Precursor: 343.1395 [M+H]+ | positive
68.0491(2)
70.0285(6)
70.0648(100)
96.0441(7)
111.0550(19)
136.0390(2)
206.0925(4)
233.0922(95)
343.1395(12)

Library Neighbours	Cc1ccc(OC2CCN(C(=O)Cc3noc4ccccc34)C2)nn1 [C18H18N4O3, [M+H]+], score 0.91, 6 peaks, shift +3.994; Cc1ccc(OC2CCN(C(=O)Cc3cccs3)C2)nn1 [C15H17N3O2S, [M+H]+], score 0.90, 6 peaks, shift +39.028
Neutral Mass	342.1328
Formula	C17H18N4O4
Diagnostic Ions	70.0648 = pyrrolinium (proline/pyrrolidine immonium)
Groups	urea; benzene ring; pyrrolidine; pyrimidine
Name	N-(2H-1,3-benzodioxol-5-yl)-3-[(2-methylpyrimidin-4-yl)oxy]pyrrolidine-1-carboxamide
Smiles	Cc1nccc(OC2CCN(C(=O)Nc3ccc4c(c3)OCO4)C2)n1
Instrument	Orbitrap ID-X
Collision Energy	merged NCE 15/20/60
